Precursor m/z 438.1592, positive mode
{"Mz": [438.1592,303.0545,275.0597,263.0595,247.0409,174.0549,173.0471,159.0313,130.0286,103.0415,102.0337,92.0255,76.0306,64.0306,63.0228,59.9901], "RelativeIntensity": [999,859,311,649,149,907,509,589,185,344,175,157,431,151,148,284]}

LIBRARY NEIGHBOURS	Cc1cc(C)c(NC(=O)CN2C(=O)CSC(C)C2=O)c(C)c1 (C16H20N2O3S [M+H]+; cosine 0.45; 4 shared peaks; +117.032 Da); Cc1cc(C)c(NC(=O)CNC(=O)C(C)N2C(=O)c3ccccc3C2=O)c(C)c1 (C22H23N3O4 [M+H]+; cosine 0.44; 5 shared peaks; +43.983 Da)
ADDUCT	[M+H]+
FORMULA	C22H23N5O3S
FRAGMENTS	303.0545 C13H11N4O3S+; 275.0597 C12H11N4O2S+; 263.0595 C11H11N4O2S+; 130.0286 C8H4NO+; 103.0415 C7H5N+; 102.0337 C7H4N+; 76.0306 C6H4+; 59.9901 CH2NS+
SMILES	COc1cccc2cc(-c3nnc(SCC(=O)Nc4ccccc4C(C)C)n3N)oc12
NAME	2-{[4-amino-5-(7-methoxy-1-benzofuran-2-yl)-4H-1,2,4-triazol-3-yl]sulfanyl}-N-[2-(propan-2-yl)phenyl]acetamide
INSTRUMENT	Orbitrap ID-X, MSn scans merged into one pseudo-MS2
COLLISION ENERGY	merged NCE 20/40/45/60
